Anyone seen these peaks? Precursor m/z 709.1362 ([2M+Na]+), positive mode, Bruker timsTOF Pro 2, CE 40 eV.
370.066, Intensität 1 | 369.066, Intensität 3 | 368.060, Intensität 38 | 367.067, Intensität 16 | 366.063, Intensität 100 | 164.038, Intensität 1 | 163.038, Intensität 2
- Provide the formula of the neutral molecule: C16H19Cl2NO3
- Enter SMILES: CC(c1ccc(Cl)c(Cl)c1)N(C)C(=O)C1CCC(C(=O)O)C1
- What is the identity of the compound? rac-(1R,3S)-3-{[1-(3,4-dichlorophenyl)ethyl](methyl)carbamoyl}cyclopentane-1-carboxylic acid
